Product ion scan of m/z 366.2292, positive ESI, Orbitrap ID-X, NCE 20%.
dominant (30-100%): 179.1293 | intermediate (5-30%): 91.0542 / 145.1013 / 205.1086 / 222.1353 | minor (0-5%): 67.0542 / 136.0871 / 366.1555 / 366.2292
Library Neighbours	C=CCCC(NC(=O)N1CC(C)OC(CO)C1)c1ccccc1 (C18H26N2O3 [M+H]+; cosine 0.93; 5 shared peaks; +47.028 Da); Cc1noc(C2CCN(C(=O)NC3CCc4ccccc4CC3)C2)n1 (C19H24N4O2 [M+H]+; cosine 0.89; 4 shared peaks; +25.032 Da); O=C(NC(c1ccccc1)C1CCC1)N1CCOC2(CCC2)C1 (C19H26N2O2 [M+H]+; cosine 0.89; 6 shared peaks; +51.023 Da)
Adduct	[M+H]+
Neutral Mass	365.2216
Candidate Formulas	C21H27N5O (+1.0 ppm), C17H32FNO6 (+1.5 ppm), C13H31N7O3S (+2.8 ppm), C16H27F4N5 (+4.6 ppm); 13 CHNOPSFCl formulas within 5 ppm
Formula	C21H27N5O
Fragments	222.1353 C10H16N5O+; 205.1086 C10H13N4O+; 179.1293 C9H15N4+; 145.1013 C11H13+; 91.0542 C7H7+; 67.0542 C5H7+
Diagnostic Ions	91.0542 = benzyl/tropylium
Smiles	C=CCCC(NC(=O)N1CCN(c2nccnc2C)CC1)c1ccccc1
